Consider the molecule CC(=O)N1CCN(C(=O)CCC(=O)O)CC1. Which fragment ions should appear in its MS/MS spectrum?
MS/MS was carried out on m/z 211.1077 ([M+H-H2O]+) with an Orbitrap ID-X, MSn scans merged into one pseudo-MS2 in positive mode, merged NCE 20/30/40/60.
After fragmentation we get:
strong (>30%): 211.108 [C10H15N2O3+] 112.076 [C6H10NO+] 126.055 [C6H8NO2+] 169.097 [C8H13N2O2+] 70.065 [C4H8N+]
medium (5-30%): 43.018 [C2H3O+] 44.050 [C2H6N+] 55.018 [C3H3O+]
